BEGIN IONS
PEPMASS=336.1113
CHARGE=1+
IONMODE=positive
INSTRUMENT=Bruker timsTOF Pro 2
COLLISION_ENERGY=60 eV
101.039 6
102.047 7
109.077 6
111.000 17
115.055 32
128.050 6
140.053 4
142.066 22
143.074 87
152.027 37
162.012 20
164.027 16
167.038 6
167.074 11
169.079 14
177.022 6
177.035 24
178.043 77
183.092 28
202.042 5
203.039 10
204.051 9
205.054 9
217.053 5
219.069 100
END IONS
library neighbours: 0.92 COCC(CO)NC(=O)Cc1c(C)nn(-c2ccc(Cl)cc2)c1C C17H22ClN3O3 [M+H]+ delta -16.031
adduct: [M+H]+
candidate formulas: C16H18ClN3O3 (+1.1 ppm), C9H24Cl2N5O2P (-1.3 ppm), C13H22Cl2F3NO (+2.9 ppm), C15H15F2N5S (+7.2 ppm), C9H23ClN3O6P (+8.1 ppm); 72 CHNOPSFCl formulas within 10 ppm
formula: C16H18ClN3O3
precursor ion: C16H19ClN3O3+
fragments: 219.069 C12H12ClN2+; 183.092 C12H11N2+; 111.000 C6H4Cl+
groups: carboxylic acid; amide; benzene ring; pyrazole; aryl chloride
smiles: Cc1nn(-c2ccc(Cl)cc2)c(C)c1CC(=O)NC(C)C(=O)O
